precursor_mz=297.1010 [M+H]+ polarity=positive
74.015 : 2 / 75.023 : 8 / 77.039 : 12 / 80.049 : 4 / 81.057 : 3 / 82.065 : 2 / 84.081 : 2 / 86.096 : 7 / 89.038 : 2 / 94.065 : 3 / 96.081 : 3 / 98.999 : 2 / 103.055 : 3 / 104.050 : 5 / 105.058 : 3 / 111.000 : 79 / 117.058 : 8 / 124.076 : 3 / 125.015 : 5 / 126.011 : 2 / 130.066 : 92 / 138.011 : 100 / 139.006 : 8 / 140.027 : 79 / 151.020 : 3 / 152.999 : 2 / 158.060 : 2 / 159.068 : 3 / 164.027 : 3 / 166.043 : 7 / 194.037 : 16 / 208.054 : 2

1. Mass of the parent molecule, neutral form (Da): 296.0928
2. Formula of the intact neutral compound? C14H17ClN2O3
3. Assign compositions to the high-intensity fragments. 194.037 C10H9ClNO+; 140.027 C7H7ClN+; 138.011 C7H5ClN+; 130.066 C9H8N+; 111.000 C6H4Cl+
4. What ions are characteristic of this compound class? 125.015 = chlorobenzyl, 77.039 = phenyl
5. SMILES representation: CC(C(=O)O)N(C)C1CCN(c2ccccc2Cl)C1=O
6. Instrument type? Bruker timsTOF Pro 2
7. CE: 60 eV
8. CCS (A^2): 165.2
